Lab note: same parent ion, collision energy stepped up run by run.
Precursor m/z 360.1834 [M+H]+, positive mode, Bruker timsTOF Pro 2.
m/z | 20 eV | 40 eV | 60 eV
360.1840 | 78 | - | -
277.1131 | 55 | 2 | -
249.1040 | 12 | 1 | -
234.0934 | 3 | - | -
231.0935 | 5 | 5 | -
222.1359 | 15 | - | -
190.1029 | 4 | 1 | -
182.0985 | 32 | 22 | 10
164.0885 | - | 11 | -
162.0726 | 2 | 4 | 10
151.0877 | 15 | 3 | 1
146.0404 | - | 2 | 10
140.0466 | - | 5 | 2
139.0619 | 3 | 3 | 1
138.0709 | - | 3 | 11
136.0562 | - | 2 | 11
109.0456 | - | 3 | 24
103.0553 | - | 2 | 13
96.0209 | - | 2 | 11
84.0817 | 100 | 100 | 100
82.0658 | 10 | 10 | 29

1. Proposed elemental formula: C18H22FN5O2
2. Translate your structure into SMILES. O=C(c1cn(C2CCNCC2)nn1)N1CCOC(c2ccccc2F)C1
